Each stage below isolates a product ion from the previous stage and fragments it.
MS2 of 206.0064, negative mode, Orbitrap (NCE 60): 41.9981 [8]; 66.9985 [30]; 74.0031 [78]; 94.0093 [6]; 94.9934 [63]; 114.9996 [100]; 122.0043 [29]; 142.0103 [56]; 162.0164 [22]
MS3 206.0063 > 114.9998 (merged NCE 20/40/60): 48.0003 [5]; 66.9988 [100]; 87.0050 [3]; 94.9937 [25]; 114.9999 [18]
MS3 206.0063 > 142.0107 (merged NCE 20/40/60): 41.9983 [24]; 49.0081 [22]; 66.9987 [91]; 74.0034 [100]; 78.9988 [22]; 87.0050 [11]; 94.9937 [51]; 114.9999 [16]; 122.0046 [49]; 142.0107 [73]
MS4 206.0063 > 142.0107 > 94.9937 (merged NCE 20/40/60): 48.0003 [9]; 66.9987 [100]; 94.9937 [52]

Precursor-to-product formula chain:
C7H3F3NO3- -(CHFO2)-> C6H2F2NO- -(CH2FN)-> C5FO-
Adduct: [M-H]-
Formula: C7H4F3NO3
Smiles: O=C(O)c1cc(C(F)(F)F)c[nH]c1=O
